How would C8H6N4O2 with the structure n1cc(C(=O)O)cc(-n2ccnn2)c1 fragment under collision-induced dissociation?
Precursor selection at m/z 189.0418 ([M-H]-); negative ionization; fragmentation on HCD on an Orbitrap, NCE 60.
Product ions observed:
> 30 %: [68.0249 [C2H2N3-]]
5–30 %: [40.0188 50.0032 63.0235 [C5H3-] 64.0187 90.0344 [C6H4N-] 91.0297 115.0297]
≤ 5 %: [66.0343 116.0378 117.0458]
